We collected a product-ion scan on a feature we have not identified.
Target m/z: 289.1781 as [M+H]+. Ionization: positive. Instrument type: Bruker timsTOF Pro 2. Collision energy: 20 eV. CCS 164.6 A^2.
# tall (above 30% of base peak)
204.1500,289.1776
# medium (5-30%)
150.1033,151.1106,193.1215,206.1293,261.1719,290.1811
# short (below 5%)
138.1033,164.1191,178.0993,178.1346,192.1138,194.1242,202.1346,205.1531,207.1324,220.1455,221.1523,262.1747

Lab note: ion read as [M+H]+, so M = 289.1781 - 1.0073 = 288.1708 Da.
Mass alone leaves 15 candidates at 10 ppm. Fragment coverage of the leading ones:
C11H21FN6O2 -0.6 ppm, 74%
C16H23F3O +2.5 ppm, 74%
C14H20N6O +3.3 ppm, 86%
C18H24O3 -6.0 ppm, 77%
C14H20N6O explains the most fragment signal, so it is taken as the formula (+3.3 ppm, 8 rings plus double bonds).
Peak-by-peak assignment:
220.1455 C12H18N3O+, loss of C2H3N3
206.1293 C11H16N3O+, loss of C3H5N3
204.1500 C12H18N3+, loss of C2H3N3O
202.1346 C12H16N3+, loss of C2H5N3O
164.1191 C9H14N3+, loss of C5H7N3O
150.1033 C8H12N3+, loss of C6H9N3O
Fragmentation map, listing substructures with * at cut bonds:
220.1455 *CC1(O)CCN(c2nc(C)nc(C)c2C)C1
206.1293 *C1(O)CCN(c2nc(C)nc(C)c2C)C1
204.1500 *CC1(*)CCN(c2nc(C)nc(C)c2C)C1
202.1346 *CC1(*)CCN(c2nc(C)nc(C)c2C)C1
Taken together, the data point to n1c(C)nc(C)c(C)c1N1CCC(O)(Cn2ccnn2)C1 (C14H20N6O).
